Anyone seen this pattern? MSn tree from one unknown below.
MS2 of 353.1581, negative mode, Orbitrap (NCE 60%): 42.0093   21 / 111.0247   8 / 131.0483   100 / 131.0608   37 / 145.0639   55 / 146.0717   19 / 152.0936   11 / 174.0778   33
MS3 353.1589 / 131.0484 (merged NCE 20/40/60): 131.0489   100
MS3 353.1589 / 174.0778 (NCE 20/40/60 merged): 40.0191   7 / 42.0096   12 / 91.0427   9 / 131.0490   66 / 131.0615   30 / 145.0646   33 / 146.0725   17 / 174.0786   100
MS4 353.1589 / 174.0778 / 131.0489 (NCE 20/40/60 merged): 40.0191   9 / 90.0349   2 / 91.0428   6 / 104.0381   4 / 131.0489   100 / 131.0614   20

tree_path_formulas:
C15H17N10O-, minus C7H9N5O gives C8H8N5-, minus CH3N2 gives C7H5N3-
Adduct	[M-H]-
Formula	C15H18N10O
Smiles	Cc1nnnn1-c1cccc(NC(=O)NC2CCc3nnnn3CC2)c1
